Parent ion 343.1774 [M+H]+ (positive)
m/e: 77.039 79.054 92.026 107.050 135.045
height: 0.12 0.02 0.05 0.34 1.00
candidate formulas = C17H27ClN2O3 (-2.6 ppm), C18H22N4O3 (+2.7 ppm), C14H26F3N2O2P (+5.0 ppm), C16H32Cl2O3 (-8.0 ppm), C11H27N4O6P (+9.7 ppm); 47 CHNOPSFCl formulas within 10 ppm
formula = C18H22N4O3
fragments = 135.045 C8H7O2+; 107.050 C7H7O+; 92.026 C4H2N3+; 77.039 C6H5+
smiles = C1CN(c2nc(C3CC3)no2)CCCN1C(=O)c1cccc(OC)c1
instrument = Bruker timsTOF Pro 2
collision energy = 40 eV
ccs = 175.6
